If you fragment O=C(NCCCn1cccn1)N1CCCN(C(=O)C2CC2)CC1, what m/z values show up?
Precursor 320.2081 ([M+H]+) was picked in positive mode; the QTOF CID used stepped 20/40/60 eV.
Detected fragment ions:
81.045 15
101.108 27
109.077 54
126.092 17
127.088 10
152.083 65
169.135 100
320.209 24
